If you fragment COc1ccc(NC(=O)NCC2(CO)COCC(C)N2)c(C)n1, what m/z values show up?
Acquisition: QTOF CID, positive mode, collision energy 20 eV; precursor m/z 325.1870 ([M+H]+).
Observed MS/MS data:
W (up to 5%): 143.1188 [C7H15N2O+]	169.0979 [C8H13N2O2+]	182.0932 [C8H12N3O2+]	114.0920 [C6H12NO+]. M (5 to 30%): 144.1029 [C7H14NO2+]	187.1084 [C8H15N2O3+]	126.0922 [C7H12NO+]	165.0666 [C8H9N2O2+]	307.1776 [C15H23N4O3+]	139.0872 [C7H11N2O+]. S (over 30%): 325.1877 [C15H25N4O4+]	161.1291 [C7H17N2O2+].
Collision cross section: 181.1
